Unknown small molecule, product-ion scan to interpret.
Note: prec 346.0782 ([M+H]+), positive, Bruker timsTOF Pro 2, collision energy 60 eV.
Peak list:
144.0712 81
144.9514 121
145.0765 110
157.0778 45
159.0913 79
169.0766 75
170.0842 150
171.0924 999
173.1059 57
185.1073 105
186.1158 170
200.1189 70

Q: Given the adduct [M+H]+, what is the neutral mass? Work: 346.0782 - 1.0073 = 345.0709 Da.
92 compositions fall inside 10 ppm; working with C17H16ClN3OS (+1.9 ppm; RDBE 11).
Breaking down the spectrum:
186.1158 C12H14N2+, loss of C5H3ClNOS
171.0924 C11H11N2+, loss of C6H6ClNOS
170.0842 C11H10N2+, loss of C6H7ClNOS
145.0765 C9H9N2+, loss of C8H8ClNOS
144.9514 C5H2ClOS+, loss of C12H15N3
Annotation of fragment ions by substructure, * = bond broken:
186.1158 *Cc1ccc2c(c1)nc(C1CC1)n2C
171.0924 *c1ccc2c(c1)nc(C1CC1)n2C
170.0842 *c1ccc2c(c1)nc(C1CC1)n2C
145.0765 *Cc1ccc2c(c1)nc(*)n2C
Answer: C17H16ClN3OS, Cn1c(C2CC2)nc2cc(CNC(=O)c3ccc(Cl)s3)ccc21
